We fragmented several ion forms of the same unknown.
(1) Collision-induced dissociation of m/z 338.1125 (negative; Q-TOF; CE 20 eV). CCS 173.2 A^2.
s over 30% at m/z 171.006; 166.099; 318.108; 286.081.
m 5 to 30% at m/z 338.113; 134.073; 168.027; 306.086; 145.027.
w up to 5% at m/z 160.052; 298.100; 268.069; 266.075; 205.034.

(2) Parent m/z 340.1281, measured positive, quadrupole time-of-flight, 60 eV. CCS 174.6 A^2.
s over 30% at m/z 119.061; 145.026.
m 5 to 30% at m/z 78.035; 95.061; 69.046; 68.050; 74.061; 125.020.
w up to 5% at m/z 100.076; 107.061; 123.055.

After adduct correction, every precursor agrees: 339.1198 from 338.1125 as [M-H]-, 339.1208 from 340.1281 as [M+H]+.
FORMULA	C16H16F3N3O2
FRAGMENTS	from the [M-H]- precursor, 318.108 C16H14F2N3O2-; 171.006 C8H2F3O-; 168.027 C8H4F2NO-; 166.099 C8H12N3O-; 134.073 C7H8N3-
SMILES	COC1CC(c2ncc[nH]2)N(C(=O)Cc2cc(F)c(F)cc2F)C1
